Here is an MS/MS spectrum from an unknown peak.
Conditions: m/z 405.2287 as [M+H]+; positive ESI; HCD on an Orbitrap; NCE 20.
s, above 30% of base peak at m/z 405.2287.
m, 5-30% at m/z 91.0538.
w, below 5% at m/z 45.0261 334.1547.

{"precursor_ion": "C24H29N4O2+", "fragments": "91.0538 C7H7+", "diagnostic_ions": "91.0538 = benzyl/tropylium", "formula": "C24H28N4O2", "smiles": "c1(=O)c2ccc(C(=O)NCC3CC3)cc2nc(N(CC)CC)n1Cc1ccccc1"}
